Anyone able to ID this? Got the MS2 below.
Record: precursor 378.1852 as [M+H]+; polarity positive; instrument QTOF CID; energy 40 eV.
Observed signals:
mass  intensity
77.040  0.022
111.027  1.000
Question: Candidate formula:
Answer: C19H27N3O3S
Question: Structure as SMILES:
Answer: CCOC1(c2nc(C3CCCO3)no2)CCN(Cc2sccc2C)CC1
